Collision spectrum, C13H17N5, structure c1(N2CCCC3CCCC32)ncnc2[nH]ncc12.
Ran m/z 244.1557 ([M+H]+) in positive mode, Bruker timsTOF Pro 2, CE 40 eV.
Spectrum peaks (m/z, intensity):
67.056 4
79.055 5
81.071 12
109.052 5
109.102 11
119.036 11
120.044 4
121.052 2
136.063 89
148.063 27
244.157 100
